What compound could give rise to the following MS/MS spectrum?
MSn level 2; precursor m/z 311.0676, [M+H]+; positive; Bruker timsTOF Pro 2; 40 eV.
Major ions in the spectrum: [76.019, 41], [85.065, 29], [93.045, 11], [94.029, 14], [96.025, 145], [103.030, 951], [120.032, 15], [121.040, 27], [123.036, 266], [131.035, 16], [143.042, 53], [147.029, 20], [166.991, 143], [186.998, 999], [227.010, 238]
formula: C11H13F3N2O3S
smiles: O1CCC(C)(NS(=O)(=O)c2cccnc2C(F)(F)F)C1
